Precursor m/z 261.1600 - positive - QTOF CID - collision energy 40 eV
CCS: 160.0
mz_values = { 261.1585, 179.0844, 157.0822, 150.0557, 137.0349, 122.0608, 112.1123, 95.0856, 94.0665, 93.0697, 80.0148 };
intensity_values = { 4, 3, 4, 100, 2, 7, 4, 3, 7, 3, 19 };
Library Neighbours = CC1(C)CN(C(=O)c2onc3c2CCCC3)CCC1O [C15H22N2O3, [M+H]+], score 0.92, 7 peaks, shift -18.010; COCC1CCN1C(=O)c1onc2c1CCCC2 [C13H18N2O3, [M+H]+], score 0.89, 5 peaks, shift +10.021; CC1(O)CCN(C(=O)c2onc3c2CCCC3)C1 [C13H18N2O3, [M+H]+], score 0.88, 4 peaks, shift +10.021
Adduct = [M+H-NH3]+
Formula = C15H23N3O2
Fragments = 150.0557 C8H8NO2+; 94.0665 C6H8N+; 80.0148 C4H2NO+
Smiles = CC(N)C1CCN(C(=O)c2onc3c2CCCC3)CC1
